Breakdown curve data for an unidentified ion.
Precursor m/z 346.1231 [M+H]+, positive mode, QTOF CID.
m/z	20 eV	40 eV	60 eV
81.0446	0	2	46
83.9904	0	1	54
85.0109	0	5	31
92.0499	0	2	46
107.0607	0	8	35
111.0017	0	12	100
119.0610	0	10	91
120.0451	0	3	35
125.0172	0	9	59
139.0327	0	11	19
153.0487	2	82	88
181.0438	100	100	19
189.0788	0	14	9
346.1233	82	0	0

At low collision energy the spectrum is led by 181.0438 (C8H9N2OS+); at high energy, 111.0017 (C4H3N2S+) takes over.
1. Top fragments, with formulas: 189.0788 C11H11NO2+, 181.0438 C8H9N2OS+, 153.0487 C7H9N2S+, 139.0327 C6H7N2S+, 125.0172 C5H5N2S+, 120.0451 C7H6NO+, 111.0017 C4H3N2S+, 107.0607 C6H7N2+
2. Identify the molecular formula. C17H19N3O3S
3. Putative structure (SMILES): C(Sc1nccn1C1CC1)C(=O)Nc1ccc2c(c1)OCCCO2
